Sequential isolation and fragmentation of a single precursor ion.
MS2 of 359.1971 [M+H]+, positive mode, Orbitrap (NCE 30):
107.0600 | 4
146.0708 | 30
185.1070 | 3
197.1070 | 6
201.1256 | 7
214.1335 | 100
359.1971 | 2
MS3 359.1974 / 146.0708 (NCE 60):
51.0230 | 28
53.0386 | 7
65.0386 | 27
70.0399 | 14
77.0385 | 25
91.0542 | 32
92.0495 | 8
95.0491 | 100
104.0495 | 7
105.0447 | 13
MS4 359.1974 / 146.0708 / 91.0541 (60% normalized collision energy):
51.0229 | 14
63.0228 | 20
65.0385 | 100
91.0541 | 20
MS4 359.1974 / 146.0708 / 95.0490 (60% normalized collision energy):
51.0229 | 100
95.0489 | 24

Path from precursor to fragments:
C21H23N6+, minus C13H15N3 gives C8H8N3+, minus CHN3 gives C7H7+
FORMULA: C21H22N6
SMILES: CCc1c(NCc2ncnn2-c2ccccc2)cnn1-c1ccccc1C
